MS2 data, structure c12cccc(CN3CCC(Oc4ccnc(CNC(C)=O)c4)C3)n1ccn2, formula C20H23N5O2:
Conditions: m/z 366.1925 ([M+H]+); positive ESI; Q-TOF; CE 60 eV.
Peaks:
77.039 = 5 C6H5+; 78.034 = 4 C5H4N+; 82.065 = 5 C5H8N+; 104.050 = 9 C7H6N+; 108.045 = 11 C6H6NO+; 119.061 = 19 C7H7N2+; 125.071 = 7 C6H9N2O+; 131.061 = 100 C8H7N2+
Ion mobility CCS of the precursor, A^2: 175.1
